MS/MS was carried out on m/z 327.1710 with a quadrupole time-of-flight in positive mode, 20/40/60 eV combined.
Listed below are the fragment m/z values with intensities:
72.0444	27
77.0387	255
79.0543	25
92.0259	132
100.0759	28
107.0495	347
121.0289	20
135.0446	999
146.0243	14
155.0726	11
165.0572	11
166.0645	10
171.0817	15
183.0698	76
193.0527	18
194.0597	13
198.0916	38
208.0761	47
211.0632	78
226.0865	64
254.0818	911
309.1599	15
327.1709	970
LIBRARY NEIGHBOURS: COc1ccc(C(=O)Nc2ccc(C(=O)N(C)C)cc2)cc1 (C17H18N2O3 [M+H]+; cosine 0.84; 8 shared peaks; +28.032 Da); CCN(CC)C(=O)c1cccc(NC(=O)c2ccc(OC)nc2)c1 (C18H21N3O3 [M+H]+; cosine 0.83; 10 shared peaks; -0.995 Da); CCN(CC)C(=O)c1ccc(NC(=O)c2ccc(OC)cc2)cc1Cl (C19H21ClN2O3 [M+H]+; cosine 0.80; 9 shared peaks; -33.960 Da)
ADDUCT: [M+H]+
FORMULA: C19H22N2O3
FRAGMENTS: 254.0818 C15H12NO3+; 226.0865 C14H12NO2+; 211.0632 C13H9NO2+; 183.0698 C12H9NO+; 135.0446 C8H7O2+; 107.0495 C7H7O+; 92.0259 C6H4O+; 77.0387 C6H5+
GROUPS: amide, methoxy, benzene ring
SMILES: CCN(CC)C(=O)c1cccc(NC(=O)c2ccccc2OC)c1
